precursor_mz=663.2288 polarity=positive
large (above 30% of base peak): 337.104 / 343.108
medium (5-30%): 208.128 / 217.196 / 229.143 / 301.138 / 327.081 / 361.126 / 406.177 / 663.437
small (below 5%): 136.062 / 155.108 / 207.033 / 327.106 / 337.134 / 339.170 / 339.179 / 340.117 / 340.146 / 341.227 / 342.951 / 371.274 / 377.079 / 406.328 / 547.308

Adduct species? [2M+Na]+
How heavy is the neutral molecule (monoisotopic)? 320.1195
Predicted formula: C16H20N2O3S
Peak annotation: 343.108 C16H20N2NaO3S+
Groups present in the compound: sulfonamide; benzene ring; pyrrolidine
Compound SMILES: C(c1noc2ccccc12)S(=O)(=O)N1CCCC1C1CCC1
Instrument: Bruker timsTOF Pro 2
Energy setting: stepped 20/40/60 eV
Collision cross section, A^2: 238.6
